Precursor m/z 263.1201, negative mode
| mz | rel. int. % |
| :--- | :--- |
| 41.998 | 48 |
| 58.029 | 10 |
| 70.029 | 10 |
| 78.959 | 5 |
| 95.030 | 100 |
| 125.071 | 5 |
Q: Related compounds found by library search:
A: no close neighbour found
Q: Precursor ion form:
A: [M-H]-
Q: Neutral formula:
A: C14H17FN2O2
Q: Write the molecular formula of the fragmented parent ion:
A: C14H16FN2O2-
Q: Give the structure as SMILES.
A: CC(=O)N1CCC(NC(=O)c2ccc(F)cc2)CC1
Q: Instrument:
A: Orbitrap ID-X
Q: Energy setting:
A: 60% (normalized)
